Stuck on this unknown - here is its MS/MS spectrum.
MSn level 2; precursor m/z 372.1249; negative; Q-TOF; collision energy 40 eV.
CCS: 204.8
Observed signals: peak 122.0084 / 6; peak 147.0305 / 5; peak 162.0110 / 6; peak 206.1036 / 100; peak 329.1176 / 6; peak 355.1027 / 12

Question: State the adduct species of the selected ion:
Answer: [M-H]-
Question: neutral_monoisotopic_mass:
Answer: 373.1321
Question: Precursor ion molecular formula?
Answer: C16H18N7O2S-
Question: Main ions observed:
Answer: 329.1176 C15H17N6OS-
Question: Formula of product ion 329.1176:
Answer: C15H17N6OS-
Question: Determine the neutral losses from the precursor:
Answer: CHNO (isocyanic acid) to 329.1176
Question: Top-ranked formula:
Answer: C16H19N7O2S
Question: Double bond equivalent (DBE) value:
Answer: 11
Question: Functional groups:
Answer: amide, tertiary amine, pyrazole, thiazole
Question: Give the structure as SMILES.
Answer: CN(C)CCn1ccc(C(=O)Nc2nc(-c3c[nH]c(C(N)=O)c3)cs2)n1
